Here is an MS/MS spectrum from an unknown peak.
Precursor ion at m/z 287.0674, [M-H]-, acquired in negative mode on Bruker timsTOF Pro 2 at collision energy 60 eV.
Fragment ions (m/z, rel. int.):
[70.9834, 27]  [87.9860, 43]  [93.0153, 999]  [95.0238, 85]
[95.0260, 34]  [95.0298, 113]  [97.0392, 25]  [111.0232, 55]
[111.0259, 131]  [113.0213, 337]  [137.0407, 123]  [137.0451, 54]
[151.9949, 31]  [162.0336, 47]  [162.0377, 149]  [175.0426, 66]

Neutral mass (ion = [M-H]-): 287.0674 + 1.0073 = 288.0747 Da.
45 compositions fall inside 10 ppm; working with C12H14F2N2O2S (+0.9 ppm; RDBE 6).
Peak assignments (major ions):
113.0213 C6H3F2-, loss of C6H10N2O2S
95.0298 C6H4F-, loss of C6H9FN2O2S
87.9860 C2H2NOS-, loss of C10H11F2NO
Compound: Fc1ccc(C(C)NC(=O)CSCC(N)=O)c(F)c1; Formula: C12H14F2N2O2S
